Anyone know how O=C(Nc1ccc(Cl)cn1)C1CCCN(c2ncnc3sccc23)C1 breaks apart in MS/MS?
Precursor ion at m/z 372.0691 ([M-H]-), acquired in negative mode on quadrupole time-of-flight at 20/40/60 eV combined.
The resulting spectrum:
MZ=127.007; abundance=89
MZ=135.002; abundance=2
MZ=149.018; abundance=14
MZ=150.014; abundance=12
MZ=176.029; abundance=23
MZ=209.049; abundance=5
MZ=218.075; abundance=3
MZ=372.069; abundance=100
CCS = 186.4
